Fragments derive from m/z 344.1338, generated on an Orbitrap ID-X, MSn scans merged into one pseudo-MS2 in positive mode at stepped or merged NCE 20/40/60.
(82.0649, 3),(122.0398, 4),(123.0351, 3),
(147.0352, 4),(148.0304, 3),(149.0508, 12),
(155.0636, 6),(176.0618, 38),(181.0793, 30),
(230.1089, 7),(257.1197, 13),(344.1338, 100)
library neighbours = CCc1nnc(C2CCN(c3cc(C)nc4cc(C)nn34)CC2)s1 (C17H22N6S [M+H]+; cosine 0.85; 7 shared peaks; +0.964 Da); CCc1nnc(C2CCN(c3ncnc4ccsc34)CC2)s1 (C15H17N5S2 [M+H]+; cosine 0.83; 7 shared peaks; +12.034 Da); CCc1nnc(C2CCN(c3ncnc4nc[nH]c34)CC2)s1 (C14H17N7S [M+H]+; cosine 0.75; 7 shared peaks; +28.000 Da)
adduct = [M+H]+
candidate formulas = C13H23F2NO5S (+0.1 ppm), C17H18FN5S (-0.5 ppm), C15H21NO8 (-0.6 ppm), C13H27Cl2N3OS (+3.9 ppm); 31 CHNOPSFCl formulas within 5 ppm
formula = C17H18FN5S
smiles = CCc1nnc(C2CCN(c3ncnc4ccc(F)cc34)CC2)s1
